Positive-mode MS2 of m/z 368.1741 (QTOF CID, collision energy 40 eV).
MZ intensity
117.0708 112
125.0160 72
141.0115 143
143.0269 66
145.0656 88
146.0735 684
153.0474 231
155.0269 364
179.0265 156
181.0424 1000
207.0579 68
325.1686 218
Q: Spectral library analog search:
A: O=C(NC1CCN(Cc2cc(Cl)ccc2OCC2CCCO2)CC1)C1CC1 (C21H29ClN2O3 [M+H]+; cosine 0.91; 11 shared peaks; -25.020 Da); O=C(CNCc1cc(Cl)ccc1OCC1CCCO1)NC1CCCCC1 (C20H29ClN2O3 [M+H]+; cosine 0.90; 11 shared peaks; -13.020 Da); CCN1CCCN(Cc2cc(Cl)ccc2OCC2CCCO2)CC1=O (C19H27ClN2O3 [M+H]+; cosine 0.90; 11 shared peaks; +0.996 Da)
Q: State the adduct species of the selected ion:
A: [M+H]+
Q: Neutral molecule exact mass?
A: 367.1663
Q: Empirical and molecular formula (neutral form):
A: C18H26ClN3O3
Q: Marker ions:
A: 125.0160 = chlorobenzyl
Q: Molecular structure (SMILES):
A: NC(=O)N1CCCN(Cc2cc(Cl)ccc2OCC2CCCO2)CC1
Q: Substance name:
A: 4-({5-chloro-2-[(oxolan-2-yl)methoxy]phenyl}methyl)-1,4-diazepane-1-carboxamide
